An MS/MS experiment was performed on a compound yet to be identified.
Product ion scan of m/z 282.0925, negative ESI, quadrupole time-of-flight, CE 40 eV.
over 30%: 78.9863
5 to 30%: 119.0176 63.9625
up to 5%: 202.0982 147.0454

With [M-H]- as the ion type, we get M = 282.0925 + 1.0073 = 283.0998.
Within 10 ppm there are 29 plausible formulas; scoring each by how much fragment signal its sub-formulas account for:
C9H18FN3O4S -1.5 ppm, 99%
C12H17N3O3S +2.5 ppm, 100%
C10H22NO4PS -3.3 ppm, 99%
C11H22ClNO3S -3.9 ppm, 99%
C9H21N3O3S2 -9.4 ppm, 98%
C12H17N3O3S and C9H18FN3O4S tie on the fragments. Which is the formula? C12H17N3O3S (+2.5 ppm, RDBE 6).
Here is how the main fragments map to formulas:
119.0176 C4H7O2S-, loss of C8H9N3O
78.9863 CH3O2S-, loss of C11H13N3O
63.9625 O2S-, loss of C12H16N3O
The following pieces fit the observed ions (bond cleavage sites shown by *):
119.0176 *C1(S(C)(=O)=O)CC1
78.9863 *S(C)(=O)=O
With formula C12H17N3O3S, the structure that explains the spectrum is CC(C)c1ncc(NC(=O)C2(S(C)(=O)=O)CC2)cn1.
